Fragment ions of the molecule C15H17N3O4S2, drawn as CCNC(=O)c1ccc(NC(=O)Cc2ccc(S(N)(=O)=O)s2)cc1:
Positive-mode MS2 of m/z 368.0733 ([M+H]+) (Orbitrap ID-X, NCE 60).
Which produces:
44.0129: 0.058 "CH2NO+", 53.0384: 0.024, 65.0383: 0.082, 85.0103: 0.025 "C4H5S+", 92.0491: 0.260 "C6H6N+", 97.0103: 0.081 "C5H5S+", 110.0597: 0.072, 112.0212: 0.056 "C5H6NS+", 113.0052: 0.186, 120.0440: 1.000 "C7H6NO+", 121.0280: 0.104, 135.0914: 0.072 "C8H11N2+", 140.0525: 0.056, 146.0233: 0.162, 154.0648: 0.046, 186.0369: 0.036 "C11H8NS+"
